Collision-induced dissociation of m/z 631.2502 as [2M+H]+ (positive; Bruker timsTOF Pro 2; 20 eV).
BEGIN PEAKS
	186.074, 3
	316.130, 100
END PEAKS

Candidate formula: C16H17N3O4
Label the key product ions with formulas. 316.130 C16H18N3O4+
